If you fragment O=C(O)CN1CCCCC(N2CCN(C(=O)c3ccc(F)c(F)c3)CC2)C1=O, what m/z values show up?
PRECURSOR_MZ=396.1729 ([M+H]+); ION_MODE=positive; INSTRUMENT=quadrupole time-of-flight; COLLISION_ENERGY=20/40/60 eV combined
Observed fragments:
96.081 6 C6H10N+
98.097 32 C6H12N+
100.113 12 C6H14N+
113.020 12 C6H3F2+
141.016 50 C7H3F2O+
142.087 41 C7H12NO2+
144.102 8 C7H14NO2+
184.057 5 C9H8F2NO+
210.073 10 C11H10F2NO+
227.163 7
368.179 18 C18H24F2N3O3+
396.174 100 C19H24F2N3O4+
Ion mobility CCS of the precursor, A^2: 196.9
